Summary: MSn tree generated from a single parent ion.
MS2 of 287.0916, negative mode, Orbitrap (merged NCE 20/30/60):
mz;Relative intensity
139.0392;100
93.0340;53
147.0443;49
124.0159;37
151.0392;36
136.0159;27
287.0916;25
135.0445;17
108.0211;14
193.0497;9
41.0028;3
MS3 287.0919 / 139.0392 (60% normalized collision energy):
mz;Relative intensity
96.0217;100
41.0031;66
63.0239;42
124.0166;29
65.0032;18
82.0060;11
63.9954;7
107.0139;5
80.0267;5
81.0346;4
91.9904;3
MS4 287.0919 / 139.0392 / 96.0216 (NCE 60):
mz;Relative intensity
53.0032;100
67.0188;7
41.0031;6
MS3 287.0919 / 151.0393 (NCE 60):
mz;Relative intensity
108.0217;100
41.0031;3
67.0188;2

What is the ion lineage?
C16H15O5-, minus C9H8O2 gives C7H7O3-, minus C2H3O gives C5H4O2-
C16H15O5-, minus C8H8O2 gives C8H7O3-
Question: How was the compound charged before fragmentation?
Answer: [M-H]-
Question: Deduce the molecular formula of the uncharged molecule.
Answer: C16H16O5
Question: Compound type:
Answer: Phenylpropanoids and polyketides > Linear 1,3-diarylpropanoids
Question: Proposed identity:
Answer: Loureirin D
Question: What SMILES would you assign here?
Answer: Oc1ccc(C(=O)CCc2c(O)cc(O)cc2OC)cc1
